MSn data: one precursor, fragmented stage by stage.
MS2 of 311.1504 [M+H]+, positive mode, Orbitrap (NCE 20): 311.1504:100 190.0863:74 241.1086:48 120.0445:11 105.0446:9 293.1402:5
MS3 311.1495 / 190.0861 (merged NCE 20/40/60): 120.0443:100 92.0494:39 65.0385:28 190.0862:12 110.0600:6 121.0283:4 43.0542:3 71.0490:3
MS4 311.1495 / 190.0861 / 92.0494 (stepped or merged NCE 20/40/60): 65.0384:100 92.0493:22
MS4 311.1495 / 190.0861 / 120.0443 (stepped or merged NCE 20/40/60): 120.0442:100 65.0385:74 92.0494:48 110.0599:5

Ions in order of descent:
C17H19N4O2+, minus C6H7N3 gives C11H12NO2+, minus C5H6O2 gives C6H6N+
C17H19N4O2+, minus C6H7N3 gives C11H12NO2+, minus C4H6O gives C7H6NO+
Question: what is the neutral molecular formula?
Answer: C17H18N4O2
Question: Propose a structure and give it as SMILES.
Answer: CCCC(=O)Nc1ccc(C(=O)NN=Cc2cccnc2)cc1
